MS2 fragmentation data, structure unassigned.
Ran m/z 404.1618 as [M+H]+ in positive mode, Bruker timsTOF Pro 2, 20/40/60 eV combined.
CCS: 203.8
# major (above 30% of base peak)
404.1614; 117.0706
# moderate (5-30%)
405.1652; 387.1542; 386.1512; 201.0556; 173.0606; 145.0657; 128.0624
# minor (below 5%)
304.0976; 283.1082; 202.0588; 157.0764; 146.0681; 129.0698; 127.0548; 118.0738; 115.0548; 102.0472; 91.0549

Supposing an [M+H]+ ion, M works out to 404.1618 - 1.0073 = 403.1545 Da.
127 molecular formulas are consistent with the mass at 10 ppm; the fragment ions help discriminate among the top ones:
C20H22FN3O5 +0.4 ppm, 86%
C16H21N9O2S +1.6 ppm, 88%
C14H26N7O3PS -2.5 ppm, 86%
C23H21N3O4 +3.3 ppm, 87%
Parsimony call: C23H21N3O4 (+3.3 ppm, RDBE 15) beats C16H21N9O2S, which covers the fragments equally but needs more heteroatom kinds.
Fragment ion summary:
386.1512 C23H20N3O3+, loss of water (H2O)
201.0556 C12H9O3+, loss of C11H13N3O
173.0606 C11H9O2+, loss of C12H13N3O2
145.0657 C10H9O+, loss of C13H13N3O3
128.0624 C10H8+, loss of C13H14N3O4
127.0548 C10H7+, loss of C13H15N3O4
117.0706 C9H9+, loss of C14H13N3O4
Substructure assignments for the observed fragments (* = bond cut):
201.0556 *C(=O)c1cc(=O)c2cc(CC)ccc2o1
173.0606 *c1cc(=O)c2cc(CC)ccc2o1
Spectrum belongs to N-(1,5-dimethyl-3-oxo-2-phenyl-2,3-dihydro-1H-pyrazol-4-yl)-6-ethyl-4-oxo-4H-chromene-2-carboxamide (C23H21N3O4); structure given as CCc1ccc2oc(C(=O)Nc3c(C)n(C)n(-c4ccccc4)c3=O)cc(=O)c2c1.
